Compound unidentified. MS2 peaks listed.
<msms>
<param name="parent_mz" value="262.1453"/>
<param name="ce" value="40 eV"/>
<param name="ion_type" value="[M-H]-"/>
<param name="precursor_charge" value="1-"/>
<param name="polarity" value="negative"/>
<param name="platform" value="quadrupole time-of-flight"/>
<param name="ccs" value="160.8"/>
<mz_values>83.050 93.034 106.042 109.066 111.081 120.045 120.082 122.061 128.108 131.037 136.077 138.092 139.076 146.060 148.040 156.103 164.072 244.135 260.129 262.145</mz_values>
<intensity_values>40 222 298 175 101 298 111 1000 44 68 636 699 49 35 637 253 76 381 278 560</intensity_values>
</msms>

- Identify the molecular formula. C15H21NO3
- Predicted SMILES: O=C(CC1CCCCC1O)NCc1cccc(O)c1
